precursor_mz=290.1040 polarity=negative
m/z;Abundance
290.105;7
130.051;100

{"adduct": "[M-H]-", "candidate_formulas": "C15H17NO5 (+2.1 ppm), C16H18FNOS (+6.7 ppm), C6H16F3N7OS (+8.1 ppm), C14H18N3O2P (-8.2 ppm), C15H18ClN3O (-8.8 ppm); 28 CHNOPSFCl formulas within 10 ppm", "formula": "C15H17NO5", "precursor_ion": "C15H16NO5-", "groups": "carboxylic acid, amide, benzene ring, morpholine", "smiles": "O=C(O)C1CN(C(=O)Cc2ccc3c(c2)CCO3)CCO1", "instrument": "Bruker timsTOF Pro 2", "collision_energy": "20/40/60 eV combined", "ccs": "168.7"}
